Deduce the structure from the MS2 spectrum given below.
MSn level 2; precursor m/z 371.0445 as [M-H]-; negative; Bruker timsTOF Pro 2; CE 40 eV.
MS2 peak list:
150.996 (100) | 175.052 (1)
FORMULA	C18H13ClN2O5
SMILES	NC(=O)c1ccccc1NC(=O)COC(=O)c1cc2cc(Cl)ccc2o1
